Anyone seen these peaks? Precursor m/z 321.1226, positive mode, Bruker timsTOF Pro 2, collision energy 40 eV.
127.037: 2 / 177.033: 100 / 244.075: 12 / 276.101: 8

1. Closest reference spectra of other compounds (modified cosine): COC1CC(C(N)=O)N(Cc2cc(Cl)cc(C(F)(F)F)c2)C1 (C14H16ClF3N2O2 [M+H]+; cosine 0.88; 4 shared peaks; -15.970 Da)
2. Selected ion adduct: [M+H]+
3. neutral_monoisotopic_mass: 320.1148
4. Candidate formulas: C14H17ClN6O (+0.3 ppm), C13H17N6O2P (+0.8 ppm), C14H16F4N2O2 (+1.7 ppm), C13H22Cl2N4O (-5.4 ppm), C11H20F4N2O2S (-8.9 ppm); 57 CHNOPSFCl formulas within 10 ppm
5. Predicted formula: C14H16F4N2O2
6. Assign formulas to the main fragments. 276.101 C13H14F4NO+; 244.075 C12H10F4N+
7. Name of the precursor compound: (2S,4S)-1-{[4-fluoro-3-(trifluoromethyl)phenyl]methyl}-4-methoxypyrrolidine-2-carboxamide
8. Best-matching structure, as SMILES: COC1CC(C(N)=O)N(Cc2ccc(F)c(C(F)(F)F)c2)C1
